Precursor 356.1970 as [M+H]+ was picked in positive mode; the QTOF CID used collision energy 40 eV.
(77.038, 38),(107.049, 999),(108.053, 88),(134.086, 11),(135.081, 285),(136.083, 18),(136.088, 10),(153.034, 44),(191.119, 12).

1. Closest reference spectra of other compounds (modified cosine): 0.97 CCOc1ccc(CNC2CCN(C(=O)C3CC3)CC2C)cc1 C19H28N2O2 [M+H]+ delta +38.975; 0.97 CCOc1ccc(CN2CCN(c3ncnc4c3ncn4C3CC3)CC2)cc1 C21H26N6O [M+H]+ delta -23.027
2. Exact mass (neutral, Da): 355.1896
3. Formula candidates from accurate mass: C20H25N3O3 (+0.4 ppm), C15H26ClN7O (+2.8 ppm), C16H21N9O (+7.9 ppm), C17H29N3O3S (-9.1 ppm); 43 CHNOPSFCl formulas within 10 ppm
4. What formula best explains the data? C20H25N3O3
5. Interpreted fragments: 135.081 C9H11O+, 107.049 C7H7O+, 77.038 C6H5+
6. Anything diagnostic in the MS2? 107.049 = hydroxybenzyl; 77.038 = phenyl
7. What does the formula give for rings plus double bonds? 10
8. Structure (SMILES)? CCOc1ccc(CN(C)CC(=O)Nc2ccc(NC(C)=O)cc2)cc1
9. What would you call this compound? N-(4-acetamidophenyl)-2-{[(4-ethoxyphenyl)methyl](methyl)amino}acetamide
